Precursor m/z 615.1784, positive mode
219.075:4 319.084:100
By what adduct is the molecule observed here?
[2M+Na]+
Monoisotopic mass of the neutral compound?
296.0943
MolecularFormula:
C12H16N4O3S
Instrument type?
Bruker timsTOF Pro 2
CE:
stepped 20/40/60 eV
Collision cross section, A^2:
222.9
